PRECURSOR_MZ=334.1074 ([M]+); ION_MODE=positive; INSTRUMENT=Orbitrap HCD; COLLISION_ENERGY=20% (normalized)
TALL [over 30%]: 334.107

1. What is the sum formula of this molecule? C20H16NO4+
